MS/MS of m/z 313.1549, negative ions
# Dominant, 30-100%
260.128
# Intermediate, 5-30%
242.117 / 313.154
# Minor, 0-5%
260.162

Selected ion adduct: [M-H]-. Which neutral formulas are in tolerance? C10H26N4O5S (-0.7 ppm), C16H24F2N2S (-2.1 ppm), C11H19FN8O2 (+2.2 ppm), C18H22N2O3 (-2.8 ppm), C11H22N8OS (-4.9 ppm); 17 CHNOPSFCl formulas within 5 ppm. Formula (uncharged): C18H22N2O3. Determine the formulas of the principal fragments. 260.128 C15H18NO3-, 242.117 C15H16NO2-. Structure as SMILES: N#CCCN(Cc1ccccc1)C(=O)C1CCCCC1C(=O)O. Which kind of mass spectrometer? Orbitrap ID-X. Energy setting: 15% (normalized).
